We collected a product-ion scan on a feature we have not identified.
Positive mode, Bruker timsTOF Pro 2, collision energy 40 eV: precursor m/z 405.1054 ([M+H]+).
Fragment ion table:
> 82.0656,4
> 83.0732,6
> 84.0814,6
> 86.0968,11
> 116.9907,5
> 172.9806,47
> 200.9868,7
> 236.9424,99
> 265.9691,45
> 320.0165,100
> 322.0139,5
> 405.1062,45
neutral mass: 404.0973
precursor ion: C17H23ClFN2O4S+
formula: C17H22ClFN2O4S
rdbe: 7
groups: carboxylic acid, tertiary amine, sulfonamide, benzene ring, piperidine, aryl fluoride, aryl chloride
smiles: c1(F)cc(S(=O)(=O)N2CCC(N3CCCCC3)CC2)cc(C(=O)O)c1Cl
